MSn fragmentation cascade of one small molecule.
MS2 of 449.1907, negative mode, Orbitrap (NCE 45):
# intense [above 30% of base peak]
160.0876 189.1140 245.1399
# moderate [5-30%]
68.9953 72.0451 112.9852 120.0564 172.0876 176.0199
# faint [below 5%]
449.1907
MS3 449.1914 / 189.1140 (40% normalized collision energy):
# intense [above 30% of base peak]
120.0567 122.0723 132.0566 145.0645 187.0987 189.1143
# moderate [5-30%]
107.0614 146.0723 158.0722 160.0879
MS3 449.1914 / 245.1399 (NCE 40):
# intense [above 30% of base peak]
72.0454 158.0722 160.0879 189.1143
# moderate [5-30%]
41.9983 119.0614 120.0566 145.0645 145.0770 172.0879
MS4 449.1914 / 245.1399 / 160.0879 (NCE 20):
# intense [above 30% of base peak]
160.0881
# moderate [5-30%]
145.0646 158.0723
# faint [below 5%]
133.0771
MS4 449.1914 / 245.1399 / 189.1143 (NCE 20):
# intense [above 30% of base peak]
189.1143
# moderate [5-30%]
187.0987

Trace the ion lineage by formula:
C21H24F3N6O2-, minus C11H11F3N2O2 gives C10H13N4-
C21H24F3N6O2-, minus C8H7F3N2O gives C13H17N4O-, minus C4H7NO gives C9H10N3-
C21H24F3N6O2-, minus C8H7F3N2O gives C13H17N4O-, minus C3H4O gives C10H13N4-
1. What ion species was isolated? [M-H]-
2. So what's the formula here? C21H25F3N6O2
3. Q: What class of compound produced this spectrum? Pyridopyrimidines
4. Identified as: Leniolisib
5. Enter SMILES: CCC(=O)N1CCC(Nc2ncnc3c2CN(c2cnc(OC)c(C(F)(F)F)c2)CC3)C1
